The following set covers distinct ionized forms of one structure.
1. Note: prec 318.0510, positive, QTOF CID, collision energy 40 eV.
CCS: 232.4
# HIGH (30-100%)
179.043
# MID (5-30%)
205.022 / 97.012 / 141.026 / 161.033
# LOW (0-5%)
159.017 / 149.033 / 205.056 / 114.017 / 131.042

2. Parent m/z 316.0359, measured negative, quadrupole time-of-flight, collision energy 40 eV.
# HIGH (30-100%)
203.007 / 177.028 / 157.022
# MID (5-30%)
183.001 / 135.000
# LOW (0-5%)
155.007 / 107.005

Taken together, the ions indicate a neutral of 317.0437 from 318.0510 as [M+H]+; 317.0432 from 316.0359 as [M-H]-.
FORMULA: C12H10F3N3O2S
FRAGMENTS: from the [M+H]+ precursor, 205.022 C7H4F3N2O2+; 179.043 C6H6F3N2O+; 161.033 C6H4F3N2+; 141.026 C6H3F2N2+
SMILES: O=C(NCc1ccsc1)Nc1cc(C(F)(F)F)c[nH]c1=O
